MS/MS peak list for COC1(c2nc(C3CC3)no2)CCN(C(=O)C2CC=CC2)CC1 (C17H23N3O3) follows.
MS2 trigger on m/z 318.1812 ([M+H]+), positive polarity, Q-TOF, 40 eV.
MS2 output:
192.113,100%
67.055,75%
163.087,49%
82.065,44%
110.060,43%
85.065,19%
65.039,12%
114.092,12%
83.049,10%
123.056,8%
135.092,6%
95.049,5%
CCS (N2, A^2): 180.3
